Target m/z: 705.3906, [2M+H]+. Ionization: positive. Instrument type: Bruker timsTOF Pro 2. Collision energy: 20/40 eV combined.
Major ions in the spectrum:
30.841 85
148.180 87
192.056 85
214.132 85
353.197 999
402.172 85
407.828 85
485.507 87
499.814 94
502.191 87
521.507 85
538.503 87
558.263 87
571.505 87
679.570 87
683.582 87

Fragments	353.197 C20H25N4O2+, 214.132 C13H16N3+
Formula	C20H24N4O2
Groups	amide; benzene ring; piperidine; imidazole
Smiles	CC1(c2ccccc2)CC1C(=O)N1CCC(c2nc(C(N)=O)c[nH]2)CC1
